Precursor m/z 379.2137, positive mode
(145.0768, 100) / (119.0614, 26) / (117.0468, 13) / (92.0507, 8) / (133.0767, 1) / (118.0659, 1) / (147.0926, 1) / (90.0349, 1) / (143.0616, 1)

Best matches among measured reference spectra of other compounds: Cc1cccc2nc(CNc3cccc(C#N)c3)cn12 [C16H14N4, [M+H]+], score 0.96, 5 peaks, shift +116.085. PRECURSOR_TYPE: [M+H]+. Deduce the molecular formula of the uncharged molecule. C22H26N4O2. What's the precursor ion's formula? C22H27N4O2+. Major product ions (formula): 145.0768 C9H9N2+, 119.0614 C7H7N2+, 117.0468 C7H5N2+, 92.0507 C6H6N+. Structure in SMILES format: c1(CN2CCC(C(=O)Nc3ccccc3OC)CC2)cn2c(C)cccc2n1. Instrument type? Bruker timsTOF Pro 2. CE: 60 eV. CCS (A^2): 195.0.
